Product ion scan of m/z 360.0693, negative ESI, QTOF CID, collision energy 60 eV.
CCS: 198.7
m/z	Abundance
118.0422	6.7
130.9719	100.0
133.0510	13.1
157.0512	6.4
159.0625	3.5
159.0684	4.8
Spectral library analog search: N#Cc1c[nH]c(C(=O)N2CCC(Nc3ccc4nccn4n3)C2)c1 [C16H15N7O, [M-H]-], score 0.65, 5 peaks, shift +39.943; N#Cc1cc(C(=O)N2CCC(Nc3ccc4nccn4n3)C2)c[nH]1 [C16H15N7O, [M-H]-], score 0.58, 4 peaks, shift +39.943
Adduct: [M-H]-
Formula: C16H16ClN5OS
What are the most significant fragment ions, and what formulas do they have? 159.0684 C8H7N4-; 157.0512 C8H5N4-; 133.0510 C6H5N4-; 130.9719 C5H4ClS-
Rings/DBs: 11
Functional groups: amide, pyrrolidine, thiophene, imidazole, aryl chloride
Elucidated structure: Cc1csc(C(=O)N2CCC(Nc3ccc4nccn4n3)C2)c1Cl
